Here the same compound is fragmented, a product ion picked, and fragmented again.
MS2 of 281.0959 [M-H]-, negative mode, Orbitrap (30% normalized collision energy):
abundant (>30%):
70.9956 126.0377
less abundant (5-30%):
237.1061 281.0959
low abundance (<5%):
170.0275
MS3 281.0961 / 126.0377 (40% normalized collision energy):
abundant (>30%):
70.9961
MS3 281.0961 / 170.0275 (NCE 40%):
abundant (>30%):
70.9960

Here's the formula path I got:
C13H17N2O3S-, minus C7H9NO3 gives C6H8NS-
formula: C13H18N2O3S
smiles: CCc1nc(C)c(C(=O)N2CCC(C)(C(=O)O)C2)s1
